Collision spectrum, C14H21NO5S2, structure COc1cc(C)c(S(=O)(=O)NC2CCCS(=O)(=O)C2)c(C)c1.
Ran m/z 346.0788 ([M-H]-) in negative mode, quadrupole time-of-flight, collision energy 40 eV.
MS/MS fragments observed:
- 78.986: 100 "CH3O2S-"
- 214.055: 45 "C9H12NO3S-"
- 93.001: 42 "C2H5O2S-"
- 63.963: 35 "O2S-"
- 90.986: 23 "C2H3O2S-"
- 135.069: 14
- 199.030: 11 "C8H9NO3S-"
- 77.978: 6 "CH2O2S-"
- 199.044: 4 "C9H11O3S-"
- 119.017: 4 "C4H7O2S-"
- 135.082: 4 "C9H11O-"
- 120.058: 3 "C8H8O-"
CCS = 177.5
